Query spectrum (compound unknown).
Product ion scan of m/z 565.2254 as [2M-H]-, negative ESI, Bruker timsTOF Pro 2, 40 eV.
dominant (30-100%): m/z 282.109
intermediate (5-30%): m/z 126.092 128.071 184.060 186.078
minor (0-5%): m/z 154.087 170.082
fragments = 282.109 C12H16N3O5-; 186.078 C8H12NO4-; 184.060 C8H10NO4-; 128.071 C6H10NO2-; 126.092 C7H12NO-
formula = C12H17N3O5
smiles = Cc1noc(COCC(=O)N2CCCC(C(=O)O)C2)n1
